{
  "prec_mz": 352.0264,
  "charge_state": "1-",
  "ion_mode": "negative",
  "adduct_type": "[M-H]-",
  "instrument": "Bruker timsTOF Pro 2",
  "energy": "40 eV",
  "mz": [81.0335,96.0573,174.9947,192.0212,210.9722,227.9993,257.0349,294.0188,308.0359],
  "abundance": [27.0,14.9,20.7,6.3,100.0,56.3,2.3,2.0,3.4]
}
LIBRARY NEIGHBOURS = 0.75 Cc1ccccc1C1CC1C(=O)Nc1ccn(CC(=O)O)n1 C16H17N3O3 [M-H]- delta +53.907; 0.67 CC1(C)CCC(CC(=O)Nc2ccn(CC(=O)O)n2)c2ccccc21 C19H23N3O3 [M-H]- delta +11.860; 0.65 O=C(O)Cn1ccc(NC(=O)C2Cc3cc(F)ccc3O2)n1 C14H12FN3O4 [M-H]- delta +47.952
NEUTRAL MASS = 353.0334
CANDIDATE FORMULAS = C12H16ClNO7S (+0.2 ppm), C15H13Cl2N3O3 (+0.8 ppm), C21H8ClN3O (-5.4 ppm), C10H12F5NO5S (-5.5 ppm); 129 CHNOPSFCl formulas within 10 ppm
FORMULA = C15H13Cl2N3O3
FRAGMENTS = 308.0359 C14H12Cl2N3O-; 227.9993 C10H8Cl2NO-; 210.9722 C10H5Cl2O-; 174.9947 C10H4ClO-; 96.0573 C4H6N3-
RDBE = 10
NAME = 2-{3-[2-(2,4-dichlorophenyl)cyclopropaneamido]-1H-pyrazol-1-yl}acetic acid
SMILES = C1(c2ccc(Cl)cc2Cl)CC1C(=O)Nc1ccn(CC(=O)O)n1
